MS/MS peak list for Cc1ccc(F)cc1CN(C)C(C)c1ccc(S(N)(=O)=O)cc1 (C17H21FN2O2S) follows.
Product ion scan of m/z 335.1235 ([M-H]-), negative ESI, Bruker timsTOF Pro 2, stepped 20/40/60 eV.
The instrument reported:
117.046:4 118.066:14 133.078:6 182.029:42 183.036:20 197.040:12 335.124:100
